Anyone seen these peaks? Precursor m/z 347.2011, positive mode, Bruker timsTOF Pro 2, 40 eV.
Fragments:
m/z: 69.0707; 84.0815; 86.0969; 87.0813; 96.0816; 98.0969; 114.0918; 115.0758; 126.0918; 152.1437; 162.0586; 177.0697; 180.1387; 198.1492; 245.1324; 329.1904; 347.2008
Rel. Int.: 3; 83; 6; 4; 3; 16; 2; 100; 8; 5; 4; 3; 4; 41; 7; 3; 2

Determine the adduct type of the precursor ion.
[M+H]+
Which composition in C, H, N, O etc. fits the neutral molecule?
C16H30N2O4S
Structure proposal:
CC(C)(CCN1CCCC(S(=O)(=O)NC2CCCC2)C1)C(=O)O
